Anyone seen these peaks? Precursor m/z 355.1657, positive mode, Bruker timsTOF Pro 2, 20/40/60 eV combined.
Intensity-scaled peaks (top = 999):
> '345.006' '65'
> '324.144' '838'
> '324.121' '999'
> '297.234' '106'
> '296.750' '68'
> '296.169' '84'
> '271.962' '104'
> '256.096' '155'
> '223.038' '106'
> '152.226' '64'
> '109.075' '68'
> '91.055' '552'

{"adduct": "[M+H]+", "neutral_mass": "354.1580", "formula": "C20H22N2O4", "smiles": "O=C(NC)c1cc(OC)ccc1NC(=O)c1cc(C2CC2)oc1C1CC1", "name": "2,5-dicyclopropyl-N-[4-methoxy-2-(methylcarbamoyl)phenyl]furan-3-carboxamide"}
